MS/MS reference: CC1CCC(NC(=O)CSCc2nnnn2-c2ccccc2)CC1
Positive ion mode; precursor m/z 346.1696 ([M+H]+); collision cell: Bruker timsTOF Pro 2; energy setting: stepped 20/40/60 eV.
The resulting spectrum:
Dominant, >30% | 104.0170 [C3H6NOS+] 131.0610 163.0332 200.1111 [C10H18NOS+] 346.1705 [C17H24N5OS+]
Intermediate, 5-30% | 97.1018 [C7H13+] 104.0502 [C7H6N+] 119.0609 132.0684 186.0955 [C9H16NOS+] 205.0440 233.0496 [C10H9N4OS+]
Minor, <5% | 77.0393 [C6H5+] 112.1125 [C7H14N+] 177.0491 215.1220
CCS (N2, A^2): 189.8
